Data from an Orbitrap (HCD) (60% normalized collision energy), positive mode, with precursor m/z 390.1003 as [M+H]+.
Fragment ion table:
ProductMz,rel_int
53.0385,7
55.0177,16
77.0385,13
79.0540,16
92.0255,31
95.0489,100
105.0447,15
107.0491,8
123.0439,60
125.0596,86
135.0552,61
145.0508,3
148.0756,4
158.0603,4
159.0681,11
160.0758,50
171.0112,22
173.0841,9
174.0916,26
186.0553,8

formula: C19H19NO6S
smiles: COc1ccc(S(=O)(=O)n2cc(CCC(=O)O)c3cc(OC)ccc32)cc1
name: Indeglitazar
